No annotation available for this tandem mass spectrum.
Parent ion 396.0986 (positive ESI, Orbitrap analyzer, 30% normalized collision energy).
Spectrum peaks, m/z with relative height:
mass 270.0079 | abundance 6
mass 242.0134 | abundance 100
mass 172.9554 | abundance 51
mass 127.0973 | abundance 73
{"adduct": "[M+H]+", "formula": "C17H19Cl2N5O2", "smiles": "C(NC(=O)C1CCCN1C(=O)c1cc(Cl)ccc1Cl)c1nnc(C)n1C"}
